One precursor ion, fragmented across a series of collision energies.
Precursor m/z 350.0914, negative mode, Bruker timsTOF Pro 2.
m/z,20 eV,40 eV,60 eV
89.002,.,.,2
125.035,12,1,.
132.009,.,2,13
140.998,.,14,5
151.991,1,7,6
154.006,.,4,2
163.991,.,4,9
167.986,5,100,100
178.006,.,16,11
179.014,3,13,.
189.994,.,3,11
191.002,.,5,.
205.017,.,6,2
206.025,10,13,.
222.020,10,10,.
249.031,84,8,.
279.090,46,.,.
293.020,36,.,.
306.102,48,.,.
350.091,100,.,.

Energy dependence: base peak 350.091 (C16H17ClN3O4-) at low CE -> 167.986 (C7H3ClNO2-) at high CE.
1. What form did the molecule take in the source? [M-H]-
2. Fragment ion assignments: 306.102 C15H17ClN3O2-; 293.020 C12H8ClN3O4-; 167.986 C7H3ClNO2-; 132.009 C7H2NO2-; 125.035 C5H5N2O2-
3. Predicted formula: C16H18ClN3O4
4. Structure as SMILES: CC(C)COc1ccc(NC(=O)c2cc(C(=O)O)nn2C)cc1Cl
